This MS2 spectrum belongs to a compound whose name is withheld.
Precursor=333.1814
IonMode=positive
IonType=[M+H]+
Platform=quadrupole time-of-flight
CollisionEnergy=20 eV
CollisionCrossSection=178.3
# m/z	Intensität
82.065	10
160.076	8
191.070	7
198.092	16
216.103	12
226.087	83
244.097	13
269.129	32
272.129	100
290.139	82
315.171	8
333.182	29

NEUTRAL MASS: 332.1736
PRECURSOR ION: C18H25N2O4+
FRAGMENTS: 290.139 C16H20NO4+, 272.129 C16H18NO3+, 269.129 C16H17N2O2+, 226.087 C14H12NO2+, 198.092 C13H12NO+
FORMULA: C18H24N2O4
RDBE: 8
GROUPS: amide, lactam, alcohol, benzene ring
SMILES: CCOC1CC(O)(CNC(=O)C2CN(C)C(=O)c3ccccc32)C1
